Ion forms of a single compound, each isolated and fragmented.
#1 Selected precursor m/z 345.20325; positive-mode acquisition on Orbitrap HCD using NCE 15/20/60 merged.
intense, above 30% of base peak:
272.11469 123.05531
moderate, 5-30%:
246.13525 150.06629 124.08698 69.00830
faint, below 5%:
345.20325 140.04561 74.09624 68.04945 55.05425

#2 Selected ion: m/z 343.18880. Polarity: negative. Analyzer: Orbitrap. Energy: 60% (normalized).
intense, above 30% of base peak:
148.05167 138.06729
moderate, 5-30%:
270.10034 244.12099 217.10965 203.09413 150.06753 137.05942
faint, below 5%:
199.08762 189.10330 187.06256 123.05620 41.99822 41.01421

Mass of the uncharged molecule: 344.1960 from 345.20325 as [M+H]+, 344.1961 from 343.18880 as [M-H]-.
Formula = C17H24N6O2
Fragments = from the [M-H]- precursor, 270.10034 C13H12N5O2-, 244.12099 C12H14N5O-, 203.09413 C10H11N4O-, 150.06753 C7H8N3O-, 148.05167 C7H6N3O-
Smiles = Cc1nc(-n2nc(C3CC3)cc2NC(=O)NC(C)(C)C)[nH]c(=O)c1C
